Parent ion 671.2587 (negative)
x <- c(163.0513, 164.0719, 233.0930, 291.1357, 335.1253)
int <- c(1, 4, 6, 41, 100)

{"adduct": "[2M-H]-", "neutral_mass": "336.1321", "formula": "C16H20N2O6", "precursor_ion": "C32H39N4O12-", "groups": "carboxylic acid, amide, pyridine, morpholine", "smiles": "C(C(=O)O)C1COCCN1C(=O)c1ccnc(OC2CCOC2)c1", "instrument": "Bruker timsTOF Pro 2", "collision_energy": "20/40/60 eV combined", "ccs": "248.8"}
